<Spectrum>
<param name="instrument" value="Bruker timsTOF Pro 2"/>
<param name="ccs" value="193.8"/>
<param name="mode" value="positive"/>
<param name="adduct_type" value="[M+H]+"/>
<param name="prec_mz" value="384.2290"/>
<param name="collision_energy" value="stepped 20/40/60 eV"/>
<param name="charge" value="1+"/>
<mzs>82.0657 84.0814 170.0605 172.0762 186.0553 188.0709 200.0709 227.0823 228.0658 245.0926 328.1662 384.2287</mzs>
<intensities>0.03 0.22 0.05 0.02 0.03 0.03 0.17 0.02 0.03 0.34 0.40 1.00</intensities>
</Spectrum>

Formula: C22H29N3O3
Smiles: CC(C)(C)N1CCC(NC(=O)COc2ccc(Oc3ccccn3)cc2)CC1
